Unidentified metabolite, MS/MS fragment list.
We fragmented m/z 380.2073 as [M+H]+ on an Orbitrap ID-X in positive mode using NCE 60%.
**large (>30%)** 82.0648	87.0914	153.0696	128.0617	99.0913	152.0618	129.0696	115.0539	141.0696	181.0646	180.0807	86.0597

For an [M+H]+ ion, the uncharged species has mass 380.2073 - 1.0073 = 379.2000 Da.
Of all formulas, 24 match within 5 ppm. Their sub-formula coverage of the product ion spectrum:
C16H26ClN9 +0.1 ppm, 90%
C21H25N5O2 -2.1 ppm, 100%
C12H27FN9O2P -2.4 ppm, 68%
C19H24F3N5 +4.3 ppm, 89%
C21H30FNO2S +5.0 ppm, 69%
Under C21H25N5O2, m/z 86.0597 reads as C4H8NO+; under C16H26ClN9 it has no valid formula.
Highest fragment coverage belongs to C21H25N5O2, which deviates by -2.1 ppm and has RDBE 12.
Reading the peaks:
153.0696 C12H9+, loss of C9H17N5O2
152.0618 C12H8+, loss of C9H18N5O2
129.0696 C10H9+, loss of C11H17N5O2
128.0617 C10H8+, loss of C11H18N5O2
99.0913 C5H11N2+, loss of C16H15N3O2
87.0914 C4H11N2+, loss of C17H15N3O2
82.0648 C5H8N+, loss of C16H18N4O2
Assign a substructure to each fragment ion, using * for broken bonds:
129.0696 *c1cccc2ccccc12
128.0617 *c1cccc2ccccc12
99.0913 *CN1CCN(*)CC1
87.0914 *N1CCN(*)CC1
Hit: 1-[4-({1-[2-(naphthalen-1-yloxy)ethyl]-1H-1,2,3-triazol-4-yl}methyl)piperazin-1-yl]ethan-1-one, C21H25N5O2, CC(=O)N1CCN(Cc2cn(CCOc3cccc4ccccc34)nn2)CC1
